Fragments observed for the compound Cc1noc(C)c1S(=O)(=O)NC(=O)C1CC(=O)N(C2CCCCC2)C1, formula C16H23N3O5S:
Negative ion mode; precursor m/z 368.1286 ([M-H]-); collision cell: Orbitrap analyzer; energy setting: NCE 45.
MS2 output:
```text
368.1287; 274
275.1402; 92
209.1288; 457
192.1028; 75
175.0182; 82
139.0509; 462
138.0429; 1000
123.0195; 133
98.0242; 638
97.0164; 99
41.9981; 995
```
